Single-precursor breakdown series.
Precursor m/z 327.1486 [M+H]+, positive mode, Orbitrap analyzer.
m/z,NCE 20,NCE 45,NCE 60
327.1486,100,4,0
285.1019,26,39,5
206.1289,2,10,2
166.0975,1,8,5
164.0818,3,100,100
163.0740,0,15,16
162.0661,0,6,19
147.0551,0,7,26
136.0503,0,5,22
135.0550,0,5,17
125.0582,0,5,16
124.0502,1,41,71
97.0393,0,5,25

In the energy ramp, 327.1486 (C14H23N4O3S+) starts as the base peak and 164.0818 (C8H10N3O+) ends as it.
- Which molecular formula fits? C14H22N4O3S
- Give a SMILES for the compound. CCCOc1nccnc1N1CCC(NS(=O)(=O)C2CC2)C1
- Identified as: N-[1-(3-PROPOXYPYRAZIN-2-YL)PYRROLIDIN-3-YL]CYCLOPROPANESULFONAMIDE
